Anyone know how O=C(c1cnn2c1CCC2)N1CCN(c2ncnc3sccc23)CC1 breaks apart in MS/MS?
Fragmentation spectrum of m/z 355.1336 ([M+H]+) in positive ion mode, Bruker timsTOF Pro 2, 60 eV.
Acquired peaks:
strong (>30%): 135.056 [C7H7N2O+]
medium (5-30%): 204.113 [C11H14N3O+] 80.050 [C5H6N+]
weak (<5%): 161.071 [C9H9N2O+] 148.021 107.061 [C6H7N2+]
CCS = 187.5
